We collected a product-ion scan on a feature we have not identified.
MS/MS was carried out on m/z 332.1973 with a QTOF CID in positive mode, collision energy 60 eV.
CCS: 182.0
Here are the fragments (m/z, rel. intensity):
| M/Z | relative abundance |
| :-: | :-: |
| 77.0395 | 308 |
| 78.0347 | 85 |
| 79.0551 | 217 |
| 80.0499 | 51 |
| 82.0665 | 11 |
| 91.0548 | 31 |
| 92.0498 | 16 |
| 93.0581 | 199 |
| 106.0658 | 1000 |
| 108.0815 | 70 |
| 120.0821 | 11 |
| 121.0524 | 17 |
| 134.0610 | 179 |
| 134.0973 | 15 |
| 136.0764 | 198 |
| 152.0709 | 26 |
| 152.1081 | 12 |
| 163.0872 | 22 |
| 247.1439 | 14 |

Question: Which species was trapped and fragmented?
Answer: [M+H]+
Question: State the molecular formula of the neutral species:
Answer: C18H25N3O3
Question: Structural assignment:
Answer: CCc1cncc(C(=O)N2CCC(C3OCCC3C(N)=O)CC2)c1
